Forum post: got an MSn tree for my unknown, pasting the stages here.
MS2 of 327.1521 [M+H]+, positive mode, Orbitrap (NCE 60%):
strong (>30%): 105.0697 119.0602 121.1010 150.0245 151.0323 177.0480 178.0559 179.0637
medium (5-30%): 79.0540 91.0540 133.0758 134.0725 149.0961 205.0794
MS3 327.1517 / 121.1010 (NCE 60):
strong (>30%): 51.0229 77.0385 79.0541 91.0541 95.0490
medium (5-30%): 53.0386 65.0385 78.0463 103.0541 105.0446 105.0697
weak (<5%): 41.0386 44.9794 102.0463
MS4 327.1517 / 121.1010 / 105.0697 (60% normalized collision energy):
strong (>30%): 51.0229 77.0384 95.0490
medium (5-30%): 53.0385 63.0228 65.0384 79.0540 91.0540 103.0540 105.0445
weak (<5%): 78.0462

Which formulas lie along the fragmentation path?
C19H23N2OS+, minus C10H10N2OS gives C9H13+, minus CH4 gives C8H9+
Formula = C19H22N2OS
Smiles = CCn1c(SCCOc2ccc(C)c(C)c2)nc2ccccc21
